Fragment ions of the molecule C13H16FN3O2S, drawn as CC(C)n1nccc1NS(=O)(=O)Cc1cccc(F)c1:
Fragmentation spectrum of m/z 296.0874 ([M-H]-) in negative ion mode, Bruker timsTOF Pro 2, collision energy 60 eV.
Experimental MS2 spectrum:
strong [30-100%]: 63.964 65.015 108.057
medium [5-30%]: 81.048
weak [0-5%]: 81.045 109.053 123.081
